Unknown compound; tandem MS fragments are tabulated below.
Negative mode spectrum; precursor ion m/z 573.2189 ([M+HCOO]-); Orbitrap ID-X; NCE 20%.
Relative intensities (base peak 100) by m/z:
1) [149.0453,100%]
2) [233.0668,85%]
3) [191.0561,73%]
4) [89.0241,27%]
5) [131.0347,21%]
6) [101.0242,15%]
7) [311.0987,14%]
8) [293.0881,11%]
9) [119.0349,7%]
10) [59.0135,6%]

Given [M+HCOO]-, one obtains M = 573.2189 - 44.9982 = 528.2207 Da.
5 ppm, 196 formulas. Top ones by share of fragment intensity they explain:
C21H32F4N4O7 0.0 ppm, 100%
C25H36O12 0.0 ppm, 100%
C25H27F3N8O2 -0.4 ppm, 100%
C19H29FN10O7 +0.4 ppm, 100%
C23H38F2O9S +0.4 ppm, 100%
Coverage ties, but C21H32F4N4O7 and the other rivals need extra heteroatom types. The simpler C25H36O12 is right (0.0 ppm; RDBE 8).
Annotated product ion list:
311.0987 C11H19O10-, loss of C15H18O4
233.0668 C9H13O7-, loss of C17H24O7
191.0561 C7H11O6-, loss of C19H26O8
149.0453 C5H9O5-, loss of C21H28O9
131.0347 C5H7O4-, loss of C21H30O10
101.0242 C4H5O3-, loss of C22H32O11
89.0241 C3H5O3-, loss of C23H32O11
Conclusion: Coreoside b, C25H36O12, OCC=CC#CC#CC=CCCC(CCO)OC1OC(CO)C(O)C(O)C1OC1OCC(O)C(O)C1O.
